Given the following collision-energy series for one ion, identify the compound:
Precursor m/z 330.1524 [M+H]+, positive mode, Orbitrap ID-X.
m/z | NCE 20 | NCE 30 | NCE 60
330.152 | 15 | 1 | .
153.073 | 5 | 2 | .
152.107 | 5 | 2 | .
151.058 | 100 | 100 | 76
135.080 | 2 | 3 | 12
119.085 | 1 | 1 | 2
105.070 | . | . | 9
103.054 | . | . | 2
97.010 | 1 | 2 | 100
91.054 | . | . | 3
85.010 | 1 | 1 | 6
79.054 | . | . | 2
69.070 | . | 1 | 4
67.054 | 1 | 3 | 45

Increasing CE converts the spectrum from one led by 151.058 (C9H11S+) to one led by 97.010 (C5H5S+).
Which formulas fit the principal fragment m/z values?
151.058 C9H11S+; 135.080 C9H11O+; 97.010 C5H5S+; 67.054 C5H7+
What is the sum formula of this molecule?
C19H23NO2S
Best-matching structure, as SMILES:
COc1cccc(CCNC(=O)C2(c3cccs3)CCCC2)c1
